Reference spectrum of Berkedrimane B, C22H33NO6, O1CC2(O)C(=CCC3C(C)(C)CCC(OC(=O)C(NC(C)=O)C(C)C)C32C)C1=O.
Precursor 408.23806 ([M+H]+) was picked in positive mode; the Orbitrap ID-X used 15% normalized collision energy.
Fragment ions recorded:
114.09135 7 C6H12NO+
131.08554 8 C10H11+
133.02849 7 C8H5O2+
142.08630 12 C7H12NO2+
160.09683 58 C7H14NO3+
161.05983 4 C10H9O2+
187.14836 6 C14H19+
213.12788 6 C15H17O+
231.13823 100 C15H19O2+
249.14870 11 C15H21O3+
390.22781 28 C22H32NO5+
